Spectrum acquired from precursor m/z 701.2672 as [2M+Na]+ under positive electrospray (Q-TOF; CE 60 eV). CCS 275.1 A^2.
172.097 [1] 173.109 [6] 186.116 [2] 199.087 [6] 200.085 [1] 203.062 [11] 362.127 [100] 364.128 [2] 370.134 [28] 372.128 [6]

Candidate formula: C19H18FN3O2
Give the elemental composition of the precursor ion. C38H36F2N6NaO4+
Give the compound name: N-(4-ethoxyphenyl)-1-(4-fluorophenyl)-5-methyl-1H-pyrazole-3-carboxamide
Which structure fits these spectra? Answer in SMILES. CCOc1ccc(NC(=O)c2cc(C)n(-c3ccc(F)cc3)n2)cc1
